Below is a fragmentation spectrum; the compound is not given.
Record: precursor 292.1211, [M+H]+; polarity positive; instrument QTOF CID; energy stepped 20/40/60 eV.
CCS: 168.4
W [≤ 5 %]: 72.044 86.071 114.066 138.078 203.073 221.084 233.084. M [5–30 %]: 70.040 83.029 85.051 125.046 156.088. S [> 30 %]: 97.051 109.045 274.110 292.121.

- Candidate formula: C13H14FN5O2
- Proposed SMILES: n1(CC(=O)NC)cnc(NC(=O)Cc2ccccc2F)n1
